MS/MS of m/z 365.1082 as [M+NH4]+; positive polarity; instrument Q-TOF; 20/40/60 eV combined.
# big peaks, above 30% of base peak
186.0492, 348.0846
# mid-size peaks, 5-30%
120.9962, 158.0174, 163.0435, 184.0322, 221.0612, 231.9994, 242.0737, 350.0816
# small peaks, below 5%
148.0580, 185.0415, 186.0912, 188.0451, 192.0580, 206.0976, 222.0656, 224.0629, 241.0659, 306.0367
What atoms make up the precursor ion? C15H23ClFN2O3S+. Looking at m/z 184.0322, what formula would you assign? C9H8ClFN+. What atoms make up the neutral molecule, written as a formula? C15H19ClFNO3S. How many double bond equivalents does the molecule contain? 6. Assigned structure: CC(C)S(=O)(=O)C(C)C(=O)N1CCCc2cc(Cl)cc(F)c21.
